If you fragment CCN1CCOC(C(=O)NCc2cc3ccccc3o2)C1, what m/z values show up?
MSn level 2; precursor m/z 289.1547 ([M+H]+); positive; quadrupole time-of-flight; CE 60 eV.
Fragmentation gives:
data <- data.frame(peak_mz = c(77.0389, 84.0809, 102.0466, 103.0545, 105.0339, 131.0496),
  rel_int = c(40, 4, 4, 25, 6, 100),
  ion = c("C6H5+", "C5H10N+", "C8H6+", "C8H7+", NA, "C9H7O+"))
